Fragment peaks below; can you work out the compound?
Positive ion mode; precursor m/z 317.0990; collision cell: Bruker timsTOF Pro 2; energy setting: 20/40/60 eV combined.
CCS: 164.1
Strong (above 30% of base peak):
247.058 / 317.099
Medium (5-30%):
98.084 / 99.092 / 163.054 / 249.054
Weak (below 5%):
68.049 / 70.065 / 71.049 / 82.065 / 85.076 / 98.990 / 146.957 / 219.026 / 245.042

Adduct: [M+H]+
Formula: C13H20N2O3S2
Smiles: CC(C)C(=O)N1CCCN(S(=O)(=O)c2cccs2)CC1
